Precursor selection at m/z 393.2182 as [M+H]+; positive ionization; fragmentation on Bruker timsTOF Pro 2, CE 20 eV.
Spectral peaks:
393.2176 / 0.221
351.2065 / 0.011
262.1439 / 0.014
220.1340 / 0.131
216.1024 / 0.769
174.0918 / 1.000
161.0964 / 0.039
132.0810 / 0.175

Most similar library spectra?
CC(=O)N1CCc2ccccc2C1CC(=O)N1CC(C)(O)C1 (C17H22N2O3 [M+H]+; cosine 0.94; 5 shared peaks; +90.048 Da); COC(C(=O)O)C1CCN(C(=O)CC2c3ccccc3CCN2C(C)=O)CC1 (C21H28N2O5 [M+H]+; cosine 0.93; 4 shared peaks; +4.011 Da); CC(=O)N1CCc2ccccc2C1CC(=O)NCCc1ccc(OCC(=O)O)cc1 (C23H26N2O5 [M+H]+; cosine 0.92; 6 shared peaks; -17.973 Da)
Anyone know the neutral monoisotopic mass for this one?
392.2100
Which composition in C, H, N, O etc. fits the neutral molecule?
C24H28N2O3
Formula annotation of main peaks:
220.1340 C13H18NO2+; 216.1024 C13H14NO2+; 174.0918 C11H12NO+; 161.0964 C11H13O+; 132.0810 C9H10N+
Identify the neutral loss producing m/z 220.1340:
C11H11NO
Ring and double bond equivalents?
12
Functional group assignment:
amide; methoxy; benzene ring
Deduced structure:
COc1cccc(C2(CNC(=O)CC3c4ccccc4CCN3C(C)=O)CC2)c1
